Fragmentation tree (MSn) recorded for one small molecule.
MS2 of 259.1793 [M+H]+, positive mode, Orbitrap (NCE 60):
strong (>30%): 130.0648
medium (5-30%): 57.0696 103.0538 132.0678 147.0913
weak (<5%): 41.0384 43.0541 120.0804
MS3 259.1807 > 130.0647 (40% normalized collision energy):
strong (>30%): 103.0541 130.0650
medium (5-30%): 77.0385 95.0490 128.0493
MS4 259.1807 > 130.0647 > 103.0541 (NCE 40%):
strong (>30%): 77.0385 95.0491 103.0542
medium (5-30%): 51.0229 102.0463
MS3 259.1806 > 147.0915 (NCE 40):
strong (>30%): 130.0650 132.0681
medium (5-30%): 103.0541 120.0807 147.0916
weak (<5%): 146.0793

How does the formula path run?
C16H23N2O+ -(C7H15NO)-> C9H8N+ -(CHN)-> C8H7+
C16H23N2O+ -(C7H12O)-> C9H11N2+
{"formula": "C16H22N2O", "smiles": "Cc1[nH]c2ccccc2c1NC(=O)CCC(C)(C)C"}
